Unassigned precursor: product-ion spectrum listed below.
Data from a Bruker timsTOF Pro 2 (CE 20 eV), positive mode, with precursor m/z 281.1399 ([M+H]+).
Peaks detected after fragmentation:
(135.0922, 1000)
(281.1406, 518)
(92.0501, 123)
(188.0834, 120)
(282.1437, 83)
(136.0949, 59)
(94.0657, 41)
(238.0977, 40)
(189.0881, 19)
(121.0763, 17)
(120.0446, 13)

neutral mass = 280.1324
precursor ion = C16H17N4O+
fragments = 188.0834 C10H10N3O+, 135.0922 C8H11N2+, 94.0657 C6H8N+, 92.0501 C6H6N+
formula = C16H16N4O
rdbe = 11
groups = tertiary amine, benzene ring, pyridine, pyrimidine
smiles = CN(Cc1cccnc1)Cc1nc2ccccc2c(=O)[nH]1
